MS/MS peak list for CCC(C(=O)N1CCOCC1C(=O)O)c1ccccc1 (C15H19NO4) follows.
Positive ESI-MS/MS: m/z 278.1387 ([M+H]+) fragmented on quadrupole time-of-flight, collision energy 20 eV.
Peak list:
86.060 17
91.054 48
119.086 100
132.065 60
CCS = 160.4
